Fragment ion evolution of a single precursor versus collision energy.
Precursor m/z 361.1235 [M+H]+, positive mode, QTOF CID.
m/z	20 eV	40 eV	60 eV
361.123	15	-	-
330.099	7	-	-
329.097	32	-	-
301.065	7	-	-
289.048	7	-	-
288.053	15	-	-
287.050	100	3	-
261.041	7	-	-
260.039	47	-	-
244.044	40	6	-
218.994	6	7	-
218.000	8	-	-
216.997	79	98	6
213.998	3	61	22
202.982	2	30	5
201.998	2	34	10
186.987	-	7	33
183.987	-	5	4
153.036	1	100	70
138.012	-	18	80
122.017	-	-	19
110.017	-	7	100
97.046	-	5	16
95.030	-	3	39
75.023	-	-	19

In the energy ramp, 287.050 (C11H12FN2O4S+) starts as the base peak and 110.017 (C6H3FO+) ends as it.
fragments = 329.097 C14H18FN2O4S+, 287.050 C11H12FN2O4S+, 260.039 C10H11FNO4S+, 244.044 C10H11FNO3S+, 216.997 C8H6FO4S+, 213.998 C8H5FNO3S+, 202.982 C7H4FO4S+, 201.998 C7H5FNO3S+
formula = C15H21FN2O5S
smiles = CCN(CC(=O)NC(C)C)S(=O)(=O)c1cccc(F)c1C(=O)OC
